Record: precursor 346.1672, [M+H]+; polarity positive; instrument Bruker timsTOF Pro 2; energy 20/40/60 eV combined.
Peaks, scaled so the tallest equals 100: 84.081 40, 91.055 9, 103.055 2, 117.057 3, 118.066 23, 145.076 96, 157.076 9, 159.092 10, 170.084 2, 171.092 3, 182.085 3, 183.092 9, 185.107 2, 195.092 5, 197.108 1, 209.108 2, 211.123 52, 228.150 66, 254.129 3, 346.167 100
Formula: C20H19N5O
Smiles: N#Cc1c[nH]c(C(=O)N2CCCCC2c2nc(-c3ccccc3)c[nH]2)c1
